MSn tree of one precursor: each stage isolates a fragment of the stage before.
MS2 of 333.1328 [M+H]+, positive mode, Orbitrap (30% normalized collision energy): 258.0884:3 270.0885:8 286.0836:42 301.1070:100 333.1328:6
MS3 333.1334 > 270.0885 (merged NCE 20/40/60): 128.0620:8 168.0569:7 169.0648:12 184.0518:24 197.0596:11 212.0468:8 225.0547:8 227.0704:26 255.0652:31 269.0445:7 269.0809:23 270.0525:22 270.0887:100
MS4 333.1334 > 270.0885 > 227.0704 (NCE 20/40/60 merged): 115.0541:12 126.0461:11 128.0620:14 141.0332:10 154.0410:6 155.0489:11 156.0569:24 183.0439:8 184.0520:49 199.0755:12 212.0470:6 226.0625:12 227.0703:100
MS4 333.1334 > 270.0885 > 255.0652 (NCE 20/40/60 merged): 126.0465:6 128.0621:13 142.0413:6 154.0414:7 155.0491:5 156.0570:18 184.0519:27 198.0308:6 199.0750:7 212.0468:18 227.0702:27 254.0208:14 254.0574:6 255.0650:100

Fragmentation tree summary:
C18H21O6+ -(C2H7O2)-> C16H14O4+ -(C2H3O)-> C14H11O3+
C18H21O6+ -(C2H7O2)-> C16H14O4+ -(CH3)-> C15H11O4+
1. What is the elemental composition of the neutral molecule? C18H20O6
2. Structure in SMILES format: COC(=O)c1ccc(OC)c(-c2c(OC)cc(OC)cc2OC)c1
